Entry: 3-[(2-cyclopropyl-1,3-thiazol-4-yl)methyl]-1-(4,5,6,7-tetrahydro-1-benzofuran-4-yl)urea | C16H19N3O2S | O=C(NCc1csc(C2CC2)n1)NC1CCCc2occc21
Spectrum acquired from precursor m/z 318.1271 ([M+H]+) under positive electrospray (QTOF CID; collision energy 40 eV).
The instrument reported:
{"data": {"70.995": 3, "77.039": [6, "C6H5+"], "91.054": [7, "C7H7+"], "93.070": [9, "C7H9+"], "103.055": [11, "C8H7+"], "121.065": [100, "C8H9O+"], "138.038": [64, "C7H8NS+"], "155.064": [5, "C7H11N2S+"]}}
